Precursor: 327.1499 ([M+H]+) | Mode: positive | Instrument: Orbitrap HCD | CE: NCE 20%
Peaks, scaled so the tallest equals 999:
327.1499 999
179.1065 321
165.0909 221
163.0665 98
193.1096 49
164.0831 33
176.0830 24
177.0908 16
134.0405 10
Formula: C19H19FN2O2
Name: 4-[(6,7-dimethoxy-1,2,3,4-tetrahydroisoquinolin-2-yl)methyl]-3-fluorobenzonitrile
Smiles: COc1cc2c(cc1OC)CN(Cc1ccc(C#N)cc1F)CC2
